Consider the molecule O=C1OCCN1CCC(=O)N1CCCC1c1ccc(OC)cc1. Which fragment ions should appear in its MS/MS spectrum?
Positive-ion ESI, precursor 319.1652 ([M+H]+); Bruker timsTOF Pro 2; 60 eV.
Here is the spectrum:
abundant: 100.040 [C4H6NO2+] 121.066 [C8H9O+] | less abundant: 77.039 [C6H5+] 88.039 [C3H6NO2+] 91.055 [C7H7+] 103.054 [C8H7+] 105.070 [C8H9+] 128.062 [C10H8+] 129.070 [C10H9+] 131.050 [C9H7O+] 146.073 [C10H10O+] 161.097 [C11H13O+]
Ion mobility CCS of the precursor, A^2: 174.9
